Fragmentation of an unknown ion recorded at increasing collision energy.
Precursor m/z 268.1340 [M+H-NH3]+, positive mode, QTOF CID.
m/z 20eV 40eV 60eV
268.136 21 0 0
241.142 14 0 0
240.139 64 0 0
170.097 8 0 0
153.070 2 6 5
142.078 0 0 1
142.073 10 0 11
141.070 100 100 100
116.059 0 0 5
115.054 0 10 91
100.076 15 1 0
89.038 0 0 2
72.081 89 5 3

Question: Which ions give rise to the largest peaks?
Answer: 240.139 C16H18NO+, 141.070 C11H9+, 100.076 C5H10NO+, 72.081 C4H10N+
Question: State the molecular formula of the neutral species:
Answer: C17H20N2O2
Question: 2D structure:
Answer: CC(C)(CNC(=O)Cc1cccc2ccccc12)C(N)=O
